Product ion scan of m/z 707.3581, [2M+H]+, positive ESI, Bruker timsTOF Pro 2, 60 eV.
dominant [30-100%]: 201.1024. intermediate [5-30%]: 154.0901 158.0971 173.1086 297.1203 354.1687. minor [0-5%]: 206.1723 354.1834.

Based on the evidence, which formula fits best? C20H23N3O3
Ion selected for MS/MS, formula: C40H47N6O6+
Major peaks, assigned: 201.1024 C12H13N2O+; 173.1086 C11H13N2+; 158.0971 C11H12N+
What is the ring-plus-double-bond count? 11
Please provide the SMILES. CC(C)c1ccoc1C(=O)NC1CC(=O)N(C2CC2)C1c1cccnc1
